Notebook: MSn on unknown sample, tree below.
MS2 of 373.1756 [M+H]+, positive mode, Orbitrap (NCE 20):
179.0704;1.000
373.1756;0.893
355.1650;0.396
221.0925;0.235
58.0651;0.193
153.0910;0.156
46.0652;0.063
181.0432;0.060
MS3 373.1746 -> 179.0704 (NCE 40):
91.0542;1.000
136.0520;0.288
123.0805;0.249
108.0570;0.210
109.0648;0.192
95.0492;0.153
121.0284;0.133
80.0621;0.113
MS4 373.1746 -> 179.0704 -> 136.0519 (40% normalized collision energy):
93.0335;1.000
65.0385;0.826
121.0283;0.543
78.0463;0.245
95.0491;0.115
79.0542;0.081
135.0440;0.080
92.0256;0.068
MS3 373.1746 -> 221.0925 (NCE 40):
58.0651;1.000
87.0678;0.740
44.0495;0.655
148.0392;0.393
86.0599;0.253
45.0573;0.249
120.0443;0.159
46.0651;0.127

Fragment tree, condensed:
C20H25N2O5+ -(C10H14N2O2)-> C10H11O3+ -(C2H3O)-> C8H8O2+
C20H25N2O5+ -(C9H12O2)-> C11H13N2O3+
Anyone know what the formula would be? C20H24N2O5. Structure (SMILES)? c1c(C(=O)Nc2cccc(OCC(=O)N(C)C)c2)cc(OC)c(C)c1OC.
